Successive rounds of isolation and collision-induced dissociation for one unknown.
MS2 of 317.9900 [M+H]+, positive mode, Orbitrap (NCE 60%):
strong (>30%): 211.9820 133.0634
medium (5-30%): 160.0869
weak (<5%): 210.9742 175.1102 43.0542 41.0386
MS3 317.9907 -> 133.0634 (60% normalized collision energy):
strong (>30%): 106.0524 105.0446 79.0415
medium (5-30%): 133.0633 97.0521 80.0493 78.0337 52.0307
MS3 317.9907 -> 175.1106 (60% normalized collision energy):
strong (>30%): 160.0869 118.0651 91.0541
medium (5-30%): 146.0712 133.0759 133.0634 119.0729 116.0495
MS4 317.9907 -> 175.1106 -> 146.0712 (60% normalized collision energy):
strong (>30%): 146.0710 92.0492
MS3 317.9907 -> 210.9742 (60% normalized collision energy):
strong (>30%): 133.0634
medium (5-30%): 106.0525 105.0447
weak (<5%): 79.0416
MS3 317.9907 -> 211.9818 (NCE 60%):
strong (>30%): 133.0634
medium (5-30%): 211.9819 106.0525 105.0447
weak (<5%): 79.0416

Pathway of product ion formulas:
C10H13BrN3O2S+ -(C3H6BrO2S)-> C7H7N3+
C10H13BrN3O2S+ -(C3H6O2S)-> C7H7BrN3+
So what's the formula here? C10H12BrN3O2S. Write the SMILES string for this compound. CC(C)S(=O)(=O)n1c(N)nc2ccc(Br)cc21.
